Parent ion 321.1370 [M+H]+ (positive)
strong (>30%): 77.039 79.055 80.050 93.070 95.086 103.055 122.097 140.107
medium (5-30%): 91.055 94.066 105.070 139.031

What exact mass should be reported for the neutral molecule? 320.1292. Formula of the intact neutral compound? C17H21ClN2O2. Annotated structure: C12CN(C(=O)NC(C)c3cccc(Cl)c3)CC1C1CCC2O1. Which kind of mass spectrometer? Bruker timsTOF Pro 2. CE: 60 eV. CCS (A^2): 176.6.
